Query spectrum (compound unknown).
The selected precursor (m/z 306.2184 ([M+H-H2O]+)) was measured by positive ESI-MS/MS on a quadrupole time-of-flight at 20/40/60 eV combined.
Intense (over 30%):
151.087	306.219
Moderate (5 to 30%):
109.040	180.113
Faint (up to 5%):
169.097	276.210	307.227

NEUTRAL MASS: 323.2209
FORMULA: C17H29N3O3
RDBE: 5
GROUPS: amide; alcohol; pyrazole
SMILES: Cc1cc(C(=O)NCC(C)(C)C2(O)CCOCC2)nn1C(C)C
